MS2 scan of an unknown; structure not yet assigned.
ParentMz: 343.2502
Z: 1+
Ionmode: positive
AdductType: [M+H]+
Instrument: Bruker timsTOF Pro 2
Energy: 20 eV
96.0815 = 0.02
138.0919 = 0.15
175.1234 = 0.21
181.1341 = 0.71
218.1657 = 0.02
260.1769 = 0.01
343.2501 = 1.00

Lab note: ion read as [M+H]+, so M = 343.2502 - 1.0073 = 342.2429 Da.
Accurate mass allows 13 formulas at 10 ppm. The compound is C20H30N4O (+2.8 ppm, 8 rings plus double bonds).
Assign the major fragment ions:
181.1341 C10H17N2O+, loss of C10H14N2
175.1234 C11H15N2+, loss of C9H16N2O
138.0919 C8H12NO+, loss of C12H19N3
Taken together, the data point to CN(Cc1ncc(C(C)(C)C)o1)CC1CCN(C)C1c1cccnc1 (C20H30N4O).
